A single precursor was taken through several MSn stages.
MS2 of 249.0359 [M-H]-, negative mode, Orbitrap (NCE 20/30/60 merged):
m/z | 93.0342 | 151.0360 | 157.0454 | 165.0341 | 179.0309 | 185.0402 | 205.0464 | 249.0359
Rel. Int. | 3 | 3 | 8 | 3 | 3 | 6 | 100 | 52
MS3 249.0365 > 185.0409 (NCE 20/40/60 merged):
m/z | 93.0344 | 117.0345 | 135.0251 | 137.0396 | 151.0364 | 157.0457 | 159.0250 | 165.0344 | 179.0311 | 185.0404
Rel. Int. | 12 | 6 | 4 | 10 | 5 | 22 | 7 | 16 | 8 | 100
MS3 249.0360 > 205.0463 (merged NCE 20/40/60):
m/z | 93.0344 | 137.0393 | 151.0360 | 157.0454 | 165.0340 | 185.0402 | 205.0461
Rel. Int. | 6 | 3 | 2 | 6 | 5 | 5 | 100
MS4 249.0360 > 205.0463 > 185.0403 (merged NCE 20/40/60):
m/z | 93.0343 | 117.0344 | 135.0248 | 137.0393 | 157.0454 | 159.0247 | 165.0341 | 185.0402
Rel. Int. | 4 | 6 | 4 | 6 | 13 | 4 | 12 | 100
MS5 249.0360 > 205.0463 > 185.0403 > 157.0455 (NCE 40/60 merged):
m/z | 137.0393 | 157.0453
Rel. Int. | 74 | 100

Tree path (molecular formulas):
C13H7F2O3- -(CHFO2)-> C12H6FO-
C13H7F2O3- -(CO2)-> C12H7F2O- -(FH)-> C12H6FO- -(CO)-> C11H6F-
{"formula": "C13H8F2O3", "smiles": "O=C(O)c1cc(-c2ccc(F)cc2F)ccc1O", "name": "diflunisal"}
